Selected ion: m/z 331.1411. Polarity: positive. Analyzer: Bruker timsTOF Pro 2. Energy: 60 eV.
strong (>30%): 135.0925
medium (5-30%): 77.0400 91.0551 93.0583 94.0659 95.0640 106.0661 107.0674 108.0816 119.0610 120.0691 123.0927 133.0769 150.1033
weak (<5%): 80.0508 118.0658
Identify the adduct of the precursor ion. [M+H]+
Precursor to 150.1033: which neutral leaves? C8H7NO4
Diagnostic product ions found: 77.0400 = phenyl
Formula: C16H18N4O4
In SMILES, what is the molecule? Cn1ncc2c1CCCC2NC(=O)COc1cccc([N+](=O)[O-])c1
